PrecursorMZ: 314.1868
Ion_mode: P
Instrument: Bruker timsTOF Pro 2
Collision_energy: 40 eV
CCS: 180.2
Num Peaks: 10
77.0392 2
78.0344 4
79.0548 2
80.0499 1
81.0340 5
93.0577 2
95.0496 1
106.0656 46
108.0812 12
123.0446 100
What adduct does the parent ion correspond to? [M+H]+. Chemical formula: C18H23N3O2. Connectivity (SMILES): Cc1cc(C(=O)N2CCN(C(C)c3cccnc3)CC2)c(C)o1. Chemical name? 1-(2,5-dimethylfuran-3-carbonyl)-4-[1-(pyridin-3-yl)ethyl]piperazine.
